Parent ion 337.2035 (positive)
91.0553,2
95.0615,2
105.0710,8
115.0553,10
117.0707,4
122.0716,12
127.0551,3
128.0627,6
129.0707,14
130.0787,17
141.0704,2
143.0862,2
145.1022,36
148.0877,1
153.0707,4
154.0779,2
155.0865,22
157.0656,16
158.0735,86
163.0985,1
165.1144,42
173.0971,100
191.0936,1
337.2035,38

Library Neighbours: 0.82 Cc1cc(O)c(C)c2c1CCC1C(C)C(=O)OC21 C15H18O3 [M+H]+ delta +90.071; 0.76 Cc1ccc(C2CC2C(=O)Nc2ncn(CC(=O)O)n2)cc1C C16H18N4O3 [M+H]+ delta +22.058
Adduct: [M+H]+
Formula: C20H24N4O
Groups: amide; benzene ring; piperazine
Smiles: Cc1ccc(C2CC2C(=O)N2CCN(c3cnccn3)CC2)cc1C
Instrument: Bruker timsTOF Pro 2
Collision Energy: 20/40/60 eV combined
Ccs: 181.0
